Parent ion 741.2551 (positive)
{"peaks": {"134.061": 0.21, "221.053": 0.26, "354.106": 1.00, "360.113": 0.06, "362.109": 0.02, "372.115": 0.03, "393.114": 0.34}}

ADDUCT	[2M+H]+
FORMULA	C19H16F2N4O2
SMILES	Cc1cn(-c2c(F)cccc2F)nc1C(=O)NCc1cccc(C(N)=O)c1
INSTRUMENT	Bruker timsTOF Pro 2
COLLISION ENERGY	60 eV
CCS	262.7
